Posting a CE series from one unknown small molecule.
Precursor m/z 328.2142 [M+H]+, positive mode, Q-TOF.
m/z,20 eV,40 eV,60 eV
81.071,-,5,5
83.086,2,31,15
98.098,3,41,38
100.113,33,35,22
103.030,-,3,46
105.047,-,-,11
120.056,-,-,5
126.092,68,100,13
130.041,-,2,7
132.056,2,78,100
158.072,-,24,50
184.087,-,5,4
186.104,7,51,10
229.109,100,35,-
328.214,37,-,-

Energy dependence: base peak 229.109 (C12H13N4O+) at low CE -> 132.056 (C7H6N3+) at high CE.
- what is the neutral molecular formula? C18H25N5O
- Annotated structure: N#Cc1ccc(N2CCC(NC(=O)N3CCCCCC3)CC2)nc1
